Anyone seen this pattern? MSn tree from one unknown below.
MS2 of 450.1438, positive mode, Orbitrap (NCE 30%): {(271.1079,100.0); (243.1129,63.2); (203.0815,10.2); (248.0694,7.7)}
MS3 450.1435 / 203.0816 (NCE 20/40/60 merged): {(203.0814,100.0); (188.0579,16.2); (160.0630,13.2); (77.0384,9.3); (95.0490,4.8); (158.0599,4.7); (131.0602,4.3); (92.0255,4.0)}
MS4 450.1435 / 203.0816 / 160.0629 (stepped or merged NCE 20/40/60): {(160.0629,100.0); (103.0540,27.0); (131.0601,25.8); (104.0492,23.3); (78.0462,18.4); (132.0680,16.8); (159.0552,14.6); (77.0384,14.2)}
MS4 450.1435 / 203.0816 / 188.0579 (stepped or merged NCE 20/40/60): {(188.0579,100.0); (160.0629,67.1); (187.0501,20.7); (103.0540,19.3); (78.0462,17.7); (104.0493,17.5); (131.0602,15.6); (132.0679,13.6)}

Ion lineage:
C22H20F4N3O3+, minus C11H9F4NO gives C11H11N2O2+, minus C2H3O gives C9H8N2O+
C22H20F4N3O3+, minus C11H9F4NO gives C11H11N2O2+, minus CH3 gives C10H8N2O2+
Q: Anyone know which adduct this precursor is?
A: [M+H]+
Q: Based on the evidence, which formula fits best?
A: C22H19F4N3O3
Q: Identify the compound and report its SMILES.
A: COc1ccc(-c2ccc(=O)n(CCCC(=O)Nc3ccc(F)c(C(F)(F)F)c3)n2)cc1
